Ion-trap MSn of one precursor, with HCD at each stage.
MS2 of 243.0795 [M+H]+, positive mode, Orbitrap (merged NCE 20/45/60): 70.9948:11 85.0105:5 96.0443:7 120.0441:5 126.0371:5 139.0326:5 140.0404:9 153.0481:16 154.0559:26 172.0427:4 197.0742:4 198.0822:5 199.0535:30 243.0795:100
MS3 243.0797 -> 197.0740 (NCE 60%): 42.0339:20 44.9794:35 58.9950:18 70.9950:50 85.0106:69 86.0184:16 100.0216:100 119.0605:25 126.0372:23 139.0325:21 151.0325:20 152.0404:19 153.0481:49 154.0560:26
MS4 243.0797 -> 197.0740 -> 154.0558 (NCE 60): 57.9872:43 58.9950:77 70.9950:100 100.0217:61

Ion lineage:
C10H15N2O3S+ -(CH2O2)-> C9H13N2OS+ -(C2H3O)-> C7H10N2S+
Based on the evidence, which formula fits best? C10H14N2O3S
Write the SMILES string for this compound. Cc1nc(N2CCOCC2)sc1CC(=O)O
